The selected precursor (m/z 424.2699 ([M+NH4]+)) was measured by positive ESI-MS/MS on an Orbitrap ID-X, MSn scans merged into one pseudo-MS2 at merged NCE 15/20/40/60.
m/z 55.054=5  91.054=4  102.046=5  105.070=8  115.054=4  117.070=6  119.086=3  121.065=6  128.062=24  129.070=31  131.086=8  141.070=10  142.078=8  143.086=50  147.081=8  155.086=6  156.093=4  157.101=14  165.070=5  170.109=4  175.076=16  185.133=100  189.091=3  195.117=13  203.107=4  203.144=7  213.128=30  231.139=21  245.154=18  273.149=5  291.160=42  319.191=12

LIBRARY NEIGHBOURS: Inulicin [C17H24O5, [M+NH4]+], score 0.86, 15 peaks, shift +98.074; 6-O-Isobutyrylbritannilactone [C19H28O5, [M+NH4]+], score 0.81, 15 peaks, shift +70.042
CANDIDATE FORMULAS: C23H34O6 (+1.3 ppm), C20H35FO7 (-1.5 ppm), C17H27FN10O (+1.8 ppm); 30 CHNOPSFCl formulas within 5 ppm
FORMULA: C23H34O6
FRAGMENTS: 291.160 C17H23O4+; 185.133 C14H17+; 143.086 C11H11+
CLASS: Lipids and lipid-like molecules > Prenol lipids > Terpene lactones
SMILES: C=C1C(=O)OC2CC(C)=C(C(C)CCCOC(C)=O)C(OC(=O)CC(C)CC)C12
